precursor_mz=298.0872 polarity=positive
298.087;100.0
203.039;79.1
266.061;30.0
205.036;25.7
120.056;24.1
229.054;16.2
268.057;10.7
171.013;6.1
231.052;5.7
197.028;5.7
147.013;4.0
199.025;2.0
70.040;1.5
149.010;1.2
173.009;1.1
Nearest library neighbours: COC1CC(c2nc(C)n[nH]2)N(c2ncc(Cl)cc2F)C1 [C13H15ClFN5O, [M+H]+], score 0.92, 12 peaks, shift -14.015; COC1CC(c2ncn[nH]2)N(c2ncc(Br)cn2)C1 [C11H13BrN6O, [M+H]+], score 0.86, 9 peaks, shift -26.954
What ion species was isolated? [M+H]+
Formula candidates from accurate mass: C8H14F2N5O3P (-1.0 ppm), C12H13ClFN5O (+2.2 ppm), C15H12ClN5 (+6.1 ppm); 44 CHNOPSFCl formulas within 10 ppm
What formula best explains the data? C12H13ClFN5O
Note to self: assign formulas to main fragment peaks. 266.061 C11H10ClFN5+; 229.054 C10H11ClFN2O+; 203.039 C8H9ClFN2O+; 197.028 C9H7ClFN2+; 171.013 C7H5ClFN2+; 147.013 C5H5ClFN2+; 120.056 C6H6N3+
Q: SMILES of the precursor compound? COC1CC(c2ncn[nH]2)N(c2ncc(Cl)cc2F)C1
Instrument: Bruker timsTOF Pro 2
Collision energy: 20 eV
Collision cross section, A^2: 160.3
